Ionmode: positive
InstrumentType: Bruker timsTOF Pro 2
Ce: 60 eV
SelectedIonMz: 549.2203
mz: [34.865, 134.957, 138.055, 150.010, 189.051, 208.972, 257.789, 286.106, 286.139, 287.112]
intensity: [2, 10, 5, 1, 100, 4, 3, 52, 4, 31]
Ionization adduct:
[2M+Na]+
Monoisotopic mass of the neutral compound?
263.1158
Give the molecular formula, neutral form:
C14H17NO4
Main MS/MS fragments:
286.106 C14H17NNaO4+, 138.055 C7H8NO2+
Give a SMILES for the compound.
COc1ccccc1CC(=O)N1CCCC1C(=O)O
